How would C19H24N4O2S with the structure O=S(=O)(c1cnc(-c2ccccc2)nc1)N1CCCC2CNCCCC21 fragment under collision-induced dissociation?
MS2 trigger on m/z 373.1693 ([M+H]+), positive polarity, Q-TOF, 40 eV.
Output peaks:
STRONG (above 30% of base peak): [96.082 [C6H10N+] 155.062 [C10H7N2+] 219.023 373.171 [C19H25N4O2S+]]
MEDIUM (5-30%): [104.050 110.097 [C7H12N+] 122.097 [C8H12N+] 124.113 [C8H14N+] 136.113 [C9H14N+] 138.129 [C9H16N+] 153.140 [C9H17N2+] 159.093 173.072 221.039 248.050]
